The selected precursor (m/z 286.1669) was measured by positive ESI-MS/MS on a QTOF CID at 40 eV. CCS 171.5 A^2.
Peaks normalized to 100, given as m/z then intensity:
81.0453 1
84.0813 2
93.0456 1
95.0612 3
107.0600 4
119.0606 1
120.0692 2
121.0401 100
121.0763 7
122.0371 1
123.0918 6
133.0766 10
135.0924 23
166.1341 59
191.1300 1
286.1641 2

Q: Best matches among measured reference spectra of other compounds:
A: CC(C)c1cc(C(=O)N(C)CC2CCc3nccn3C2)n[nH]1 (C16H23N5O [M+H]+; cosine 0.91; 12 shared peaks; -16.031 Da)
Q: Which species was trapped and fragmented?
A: [M+H]+
Q: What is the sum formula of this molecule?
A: C15H19N5O
Q: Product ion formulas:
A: 166.1341 C9H16N3+; 135.0924 C8H11N2+; 133.0766 C8H9N2+; 123.0918 C7H11N2+; 121.0763 C7H9N2+; 121.0401 C6H5N2O+; 107.0600 C6H7N2+
Q: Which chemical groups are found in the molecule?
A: urea; pyridine; imidazole
Q: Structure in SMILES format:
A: CN(CC1CCc2nccn2C1)C(=O)Nc1ccncc1
